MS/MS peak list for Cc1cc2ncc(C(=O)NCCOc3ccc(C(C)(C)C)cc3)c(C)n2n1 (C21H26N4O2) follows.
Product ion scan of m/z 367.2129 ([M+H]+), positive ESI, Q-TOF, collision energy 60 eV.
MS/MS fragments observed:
pk 78.034 21
pk 105.045 29
pk 108.056 17
pk 119.061 59
pk 146.072 90 = C8H8N3+
pk 161.092 16
pk 174.067 100 = C9H8N3O+
pk 203.093 9 = C10H11N4O+
Ion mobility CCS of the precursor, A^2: 189.2
